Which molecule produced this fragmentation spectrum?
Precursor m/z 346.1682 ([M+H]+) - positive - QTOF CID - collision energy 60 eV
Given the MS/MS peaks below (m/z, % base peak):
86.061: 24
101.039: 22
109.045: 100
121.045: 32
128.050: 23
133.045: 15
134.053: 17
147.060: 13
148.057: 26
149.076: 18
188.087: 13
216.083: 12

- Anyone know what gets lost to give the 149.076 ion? C7H11N5O2
- Motif-indicating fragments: 109.045 = fluorobenzyl
- Which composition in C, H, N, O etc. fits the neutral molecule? C17H20FN5O2
- Notes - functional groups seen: amide, benzene ring, pyrrolidine, aryl fluoride
- Structure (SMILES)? CN(C)C(=O)Cn1cc(C(=O)N2CCCC2c2cccc(F)c2)nn1
- What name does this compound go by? 2-{4-[2-(3-fluorophenyl)pyrrolidine-1-carbonyl]-1H-1,2,3-triazol-1-yl}-N,N-dimethylacetamide
